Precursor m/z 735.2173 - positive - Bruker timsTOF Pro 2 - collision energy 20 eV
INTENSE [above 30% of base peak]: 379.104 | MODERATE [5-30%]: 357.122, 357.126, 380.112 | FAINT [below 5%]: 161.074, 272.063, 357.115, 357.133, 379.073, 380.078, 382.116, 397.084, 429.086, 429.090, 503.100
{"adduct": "[2M+Na]+", "neutral_mass": "356.1154", "formula": "C14H20N4O5S", "smiles": "Cn1cc(S(=O)(=O)N2CCCC2C(=O)NC2CC2)c(=O)n(C)c1=O"}
